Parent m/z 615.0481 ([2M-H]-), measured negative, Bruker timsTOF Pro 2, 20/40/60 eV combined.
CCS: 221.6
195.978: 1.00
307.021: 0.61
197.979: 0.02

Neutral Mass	308.0288
Formula	C10H8ClF3N4O2
Fragments	195.978 C6H2ClF3NO-
Smiles	Cn1nc(Cn2cc(C(F)(F)F)cc(Cl)c2=O)[nH]c1=O
